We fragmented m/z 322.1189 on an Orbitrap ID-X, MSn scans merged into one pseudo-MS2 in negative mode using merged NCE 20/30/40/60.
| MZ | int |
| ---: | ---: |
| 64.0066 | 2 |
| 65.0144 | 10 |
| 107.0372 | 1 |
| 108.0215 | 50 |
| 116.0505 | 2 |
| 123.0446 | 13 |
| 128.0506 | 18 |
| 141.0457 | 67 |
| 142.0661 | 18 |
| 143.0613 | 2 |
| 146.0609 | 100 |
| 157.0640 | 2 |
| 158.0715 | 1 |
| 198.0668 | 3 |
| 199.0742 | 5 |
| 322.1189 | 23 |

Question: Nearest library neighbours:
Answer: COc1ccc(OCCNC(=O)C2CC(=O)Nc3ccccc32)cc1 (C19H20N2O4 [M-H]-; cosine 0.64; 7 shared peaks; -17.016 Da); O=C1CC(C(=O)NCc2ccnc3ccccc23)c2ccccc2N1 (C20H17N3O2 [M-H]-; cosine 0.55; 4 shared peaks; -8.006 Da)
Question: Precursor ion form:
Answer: [M-H]-
Question: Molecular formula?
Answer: C18H17N3O3
Question: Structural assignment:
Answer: COc1ccccc1OCC(=O)NN=Cc1c[nH]c2ccccc12
